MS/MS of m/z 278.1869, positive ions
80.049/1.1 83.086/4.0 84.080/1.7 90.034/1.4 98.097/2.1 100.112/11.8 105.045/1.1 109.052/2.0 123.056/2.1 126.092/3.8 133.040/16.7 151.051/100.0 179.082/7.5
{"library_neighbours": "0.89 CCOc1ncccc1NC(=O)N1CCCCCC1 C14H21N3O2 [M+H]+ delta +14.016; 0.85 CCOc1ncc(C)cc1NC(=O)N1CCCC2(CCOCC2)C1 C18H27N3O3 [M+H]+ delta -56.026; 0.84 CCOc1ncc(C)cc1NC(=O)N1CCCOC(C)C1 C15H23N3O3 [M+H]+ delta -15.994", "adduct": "[M+H]+", "candidate_formulas": "C8H23N9S (-0.3 ppm), C15H23N3O2 (+2.2 ppm), C14H28ClNO2 (-4.4 ppm); 7 CHNOPSFCl formulas within 10 ppm", "formula": "C15H23N3O2", "smiles": "CCOc1cc(CNC(=O)N2CCCC(C)C2)ccn1", "instrument": "Bruker timsTOF Pro 2", "collision_energy": "40 eV", "ccs": "171.1"}
